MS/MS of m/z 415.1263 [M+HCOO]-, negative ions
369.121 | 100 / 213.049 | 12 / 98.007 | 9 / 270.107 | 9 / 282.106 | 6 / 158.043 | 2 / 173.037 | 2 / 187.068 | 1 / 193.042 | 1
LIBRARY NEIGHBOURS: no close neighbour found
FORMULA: C16H20F2N4O2S
FRAGMENTS: 369.121 C16H19F2N4O2S-, 98.007 C4H4NS-
SMILES: CCC(NC(=O)NCc1ccnc(OCC(F)F)c1)c1nc(C)cs1
NAME: 1-{[2-(2,2-difluoroethoxy)pyridin-4-yl]methyl}-3-[1-(4-methyl-1,3-thiazol-2-yl)propyl]urea
INSTRUMENT: Bruker timsTOF Pro 2
COLLISION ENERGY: 20/40/60 eV combined
CCS: 203.2
